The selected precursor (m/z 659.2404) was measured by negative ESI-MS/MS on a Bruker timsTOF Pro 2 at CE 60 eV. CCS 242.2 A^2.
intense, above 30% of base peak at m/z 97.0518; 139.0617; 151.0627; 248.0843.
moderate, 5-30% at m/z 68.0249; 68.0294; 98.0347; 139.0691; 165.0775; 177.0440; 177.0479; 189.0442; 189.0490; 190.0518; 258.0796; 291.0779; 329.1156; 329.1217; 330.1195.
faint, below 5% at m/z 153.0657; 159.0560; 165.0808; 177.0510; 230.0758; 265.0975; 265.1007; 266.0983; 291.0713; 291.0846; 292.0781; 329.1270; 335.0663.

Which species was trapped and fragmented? [2M-H]-. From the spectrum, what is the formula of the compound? C15H15FN6O2. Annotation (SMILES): Fc1ccc(-c2noc(CCCC(=O)NCc3c[nH]nn3)n2)cc1.
